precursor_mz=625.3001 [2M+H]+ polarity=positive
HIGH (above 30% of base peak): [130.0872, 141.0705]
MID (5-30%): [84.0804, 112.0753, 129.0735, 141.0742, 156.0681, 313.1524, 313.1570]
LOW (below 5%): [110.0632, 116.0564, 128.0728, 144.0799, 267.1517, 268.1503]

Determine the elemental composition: C18H20N2O3. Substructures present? carboxylic acid, urea, benzene ring, pyrrolidine. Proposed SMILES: CC1(C(=O)O)CCN(C(=O)NCc2ccc3ccccc3c2)C1. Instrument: Bruker timsTOF Pro 2. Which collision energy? 60 eV. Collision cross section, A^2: 241.6.
